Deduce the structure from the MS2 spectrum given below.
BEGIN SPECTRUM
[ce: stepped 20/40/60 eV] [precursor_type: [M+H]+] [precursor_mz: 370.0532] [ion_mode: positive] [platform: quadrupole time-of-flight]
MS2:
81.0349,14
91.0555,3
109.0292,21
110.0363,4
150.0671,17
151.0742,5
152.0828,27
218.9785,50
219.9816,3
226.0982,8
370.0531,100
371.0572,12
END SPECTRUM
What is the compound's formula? C14H15N3O5S2. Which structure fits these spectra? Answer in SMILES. Cc1cc(=O)n2c(n1)N(S(=O)(=O)c1ccccc1S(C)(=O)=O)CC2.
